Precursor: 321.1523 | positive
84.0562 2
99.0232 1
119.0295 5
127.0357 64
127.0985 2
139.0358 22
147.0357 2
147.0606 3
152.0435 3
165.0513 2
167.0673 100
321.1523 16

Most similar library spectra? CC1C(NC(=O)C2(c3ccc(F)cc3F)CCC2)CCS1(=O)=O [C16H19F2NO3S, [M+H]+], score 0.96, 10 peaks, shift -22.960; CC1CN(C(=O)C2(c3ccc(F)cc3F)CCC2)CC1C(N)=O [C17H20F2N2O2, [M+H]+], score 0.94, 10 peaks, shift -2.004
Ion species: [M+H]+
MONOISOTOPIC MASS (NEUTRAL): 320.1449
Suggest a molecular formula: C16H18F2N4O
Deduce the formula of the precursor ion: C16H19F2N4O+
Connectivity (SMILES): CN(Cc1ncnn1C)C(=O)C1(c2ccc(F)cc2F)CCC1
Which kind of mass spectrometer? Bruker timsTOF Pro 2
Collision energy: 20/40/60 eV combined
Collision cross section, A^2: 170.1
